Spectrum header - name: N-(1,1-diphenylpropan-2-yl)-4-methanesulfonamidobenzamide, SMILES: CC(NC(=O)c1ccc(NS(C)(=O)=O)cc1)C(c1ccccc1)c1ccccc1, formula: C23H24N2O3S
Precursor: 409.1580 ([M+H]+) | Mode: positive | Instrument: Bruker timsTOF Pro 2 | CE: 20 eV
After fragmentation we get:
91.054:5[C7H7+] 117.070:5[C9H9+] 195.118:55[C15H15+] 198.023:47[C8H8NO3S+] 200.019:3 212.144:4[C15H18N+] 215.049:10 409.158:100[C23H25N2O3S+]
CCS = 205.7
